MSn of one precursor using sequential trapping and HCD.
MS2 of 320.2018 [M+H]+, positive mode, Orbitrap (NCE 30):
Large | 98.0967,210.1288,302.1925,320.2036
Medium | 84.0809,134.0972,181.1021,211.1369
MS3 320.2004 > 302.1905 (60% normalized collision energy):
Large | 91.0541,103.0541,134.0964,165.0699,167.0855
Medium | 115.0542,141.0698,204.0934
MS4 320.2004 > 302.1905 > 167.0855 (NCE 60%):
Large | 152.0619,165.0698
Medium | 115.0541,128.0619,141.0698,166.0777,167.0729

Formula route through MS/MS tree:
C22H26NO+ -(H2O)-> C22H24N+ -(C9H13N)-> C13H11+
formula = C22H25NO
name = 1,1-diphenyl-5-piperidin-1-ylpent-3-yn-1-ol
smiles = OC(CC#CCN1CCCCC1)(c1ccccc1)c1ccccc1
